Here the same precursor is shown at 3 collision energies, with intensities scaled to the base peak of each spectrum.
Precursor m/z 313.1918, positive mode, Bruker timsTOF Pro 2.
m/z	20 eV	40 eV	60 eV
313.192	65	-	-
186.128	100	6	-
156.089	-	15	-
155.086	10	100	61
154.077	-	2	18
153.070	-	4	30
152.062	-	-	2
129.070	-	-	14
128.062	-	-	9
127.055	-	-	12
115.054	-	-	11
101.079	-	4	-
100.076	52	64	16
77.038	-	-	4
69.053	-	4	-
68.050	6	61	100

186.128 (C13H16N+) is most intense at low collision energy but is overtaken by 68.050 (C4H6N+) at high collision energy.
Adduct: [M+H]+
Fragments: 186.128 C13H16N+; 155.086 C12H11+; 154.077 C12H10+; 153.070 C12H9+; 129.070 C10H9+; 127.055 C10H7+; 100.076 C5H10NO+; 68.050 C4H6N+
Formula: C19H24N2O2
Smiles: COC1CNC(C(=O)N(C)CCc2cccc3ccccc23)C1
